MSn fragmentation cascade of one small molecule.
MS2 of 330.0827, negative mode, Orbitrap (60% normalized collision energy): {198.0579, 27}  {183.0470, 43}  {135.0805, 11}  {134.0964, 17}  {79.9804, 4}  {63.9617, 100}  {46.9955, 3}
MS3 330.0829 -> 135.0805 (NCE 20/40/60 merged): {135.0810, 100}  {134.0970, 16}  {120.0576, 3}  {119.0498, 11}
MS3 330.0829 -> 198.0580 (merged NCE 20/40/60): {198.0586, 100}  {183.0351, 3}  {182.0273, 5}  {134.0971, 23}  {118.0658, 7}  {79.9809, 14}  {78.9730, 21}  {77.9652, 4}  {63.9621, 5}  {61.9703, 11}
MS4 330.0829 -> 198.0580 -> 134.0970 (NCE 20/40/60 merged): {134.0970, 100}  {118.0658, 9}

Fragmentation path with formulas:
C14H20NO4S2- -(C5H8O2S)-> C9H12NO2S-
{"adduct": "[M-H]-", "formula": "C14H21NO4S2", "smiles": "CSCCC(NS(=O)(=O)c1ccc(C(C)C)cc1)C(=O)O"}
